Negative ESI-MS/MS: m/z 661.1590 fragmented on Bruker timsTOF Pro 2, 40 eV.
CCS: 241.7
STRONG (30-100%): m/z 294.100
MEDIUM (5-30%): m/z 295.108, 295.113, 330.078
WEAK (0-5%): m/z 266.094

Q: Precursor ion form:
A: [2M-H]-
Q: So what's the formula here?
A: C15H14ClN5O2
Q: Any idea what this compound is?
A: 4-chloro-3-[2-(5-oxo-2,5-dihydro-1H-1,2,4-triazol-3-yl)piperidine-1-carbonyl]benzonitrile
Q: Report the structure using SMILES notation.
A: N#Cc1ccc(Cl)c(C(=O)N2CCCCC2c2nc(=O)[nH][nH]2)c1
